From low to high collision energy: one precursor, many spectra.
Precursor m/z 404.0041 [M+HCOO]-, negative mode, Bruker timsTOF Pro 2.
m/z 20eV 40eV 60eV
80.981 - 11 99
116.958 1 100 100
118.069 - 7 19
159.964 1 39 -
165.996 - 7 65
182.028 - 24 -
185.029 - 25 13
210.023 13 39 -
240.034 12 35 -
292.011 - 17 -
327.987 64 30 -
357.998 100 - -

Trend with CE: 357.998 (C14H13ClNO4S2-) dominant early, 116.958 (C4H2ClS-) dominant late.
1. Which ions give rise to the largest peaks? 357.998 C14H13ClNO4S2-; 327.987 C13H11ClNO3S2-; 292.011 C13H10NO3S2-; 240.034 C10H10NO4S-; 210.023 C9H8NO3S-; 185.029 C8H9O3S-; 182.028 C8H8NO2S-; 165.996 C7H4NO2S-
2. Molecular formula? C14H14ClNO4S2
3. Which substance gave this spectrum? 5-chloro-N-{[4-(2-hydroxyethanesulfonyl)phenyl]methyl}thiophene-2-carboxamide
4. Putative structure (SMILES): O=C(NCc1ccc(S(=O)(=O)CCO)cc1)c1ccc(Cl)s1
